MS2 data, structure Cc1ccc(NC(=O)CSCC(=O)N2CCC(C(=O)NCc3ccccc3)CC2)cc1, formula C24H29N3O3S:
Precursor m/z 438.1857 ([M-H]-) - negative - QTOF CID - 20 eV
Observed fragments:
72.976 3 C2HOS-
148.077 4 C9H10NO-
178.033 13 C9H8NOS-
215.119 3 C13H15N2O-
217.135 12 C13H17N2O-
220.045 6 C11H10NO2S-
289.102 100
404.198 22
438.187 43 C24H28N3O3S-
